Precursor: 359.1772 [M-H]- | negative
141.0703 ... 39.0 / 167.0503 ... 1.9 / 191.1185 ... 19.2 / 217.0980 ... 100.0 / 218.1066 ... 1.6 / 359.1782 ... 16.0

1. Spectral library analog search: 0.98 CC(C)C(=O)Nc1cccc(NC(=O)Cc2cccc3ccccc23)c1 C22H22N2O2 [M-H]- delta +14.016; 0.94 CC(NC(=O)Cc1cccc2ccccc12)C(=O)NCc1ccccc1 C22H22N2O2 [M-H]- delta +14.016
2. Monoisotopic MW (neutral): 360.1838
3. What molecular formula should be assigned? C23H24N2O2
4. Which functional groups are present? amide; benzene ring
5. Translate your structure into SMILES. C(=O)(CNC(=O)Cc1cccc2ccccc12)NCCCc1ccccc1
6. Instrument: Bruker timsTOF Pro 2
7. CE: stepped 20/40/60 eV
8. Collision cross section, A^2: 187.7
